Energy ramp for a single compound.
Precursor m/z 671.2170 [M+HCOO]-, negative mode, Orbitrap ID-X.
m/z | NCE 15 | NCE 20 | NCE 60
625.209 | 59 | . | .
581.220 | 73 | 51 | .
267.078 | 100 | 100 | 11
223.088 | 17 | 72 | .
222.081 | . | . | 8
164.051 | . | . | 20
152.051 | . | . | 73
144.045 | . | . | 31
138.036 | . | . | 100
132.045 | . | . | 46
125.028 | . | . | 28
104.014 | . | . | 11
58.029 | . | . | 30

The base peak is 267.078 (C15H11N2O3-) when the collision energy is low and 138.036 (C7H5FNO-) when it is high.
1. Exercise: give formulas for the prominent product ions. 625.209 C31H31F2N4O8-, 581.220 C30H31F2N4O6-, 267.078 C15H11N2O3-, 223.088 C14H11N2O-, 164.051 C9H7FNO-, 152.051 C8H7FNO-, 138.036 C7H5FNO-, 132.045 C8H6NO-
2. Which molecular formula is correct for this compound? C31H32F2N4O8
3. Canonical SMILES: CC(=O)NCC1CN(c2ccc(OCC3(O)CCN(c4cc5c(cc4F)c(=O)c(C(=O)O)cn5C4CC4)CC3)c(F)c2)C(=O)O1
